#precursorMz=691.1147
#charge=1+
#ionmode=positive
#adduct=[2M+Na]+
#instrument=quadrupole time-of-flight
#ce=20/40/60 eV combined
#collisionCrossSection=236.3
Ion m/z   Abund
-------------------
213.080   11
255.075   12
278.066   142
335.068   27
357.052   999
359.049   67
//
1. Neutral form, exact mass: 334.0623
2. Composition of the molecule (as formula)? C15H14N2O5S
